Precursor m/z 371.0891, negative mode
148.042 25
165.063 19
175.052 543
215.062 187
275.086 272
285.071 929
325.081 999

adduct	[M+HCOO]-
formula	C15H16F2N2O2S
fragments	325.081 C15H15F2N2O2S-, 285.071 C15H13N2O2S-, 275.086 C14H15N2O2S-
smiles	O=C(CNc1ccccc1OC(F)F)NCCc1cccs1
instrument	Bruker timsTOF Pro 2
collision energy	20 eV
ccs	176.9
